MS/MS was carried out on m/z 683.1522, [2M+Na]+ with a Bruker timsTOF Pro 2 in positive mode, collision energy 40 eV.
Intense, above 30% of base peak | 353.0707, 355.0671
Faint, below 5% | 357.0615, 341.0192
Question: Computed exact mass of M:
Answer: 330.0805
Question: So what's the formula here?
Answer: C14H19ClN2O3S
Question: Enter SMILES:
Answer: CS(=O)(=O)NCC1CCCCN1C(=O)c1ccccc1Cl
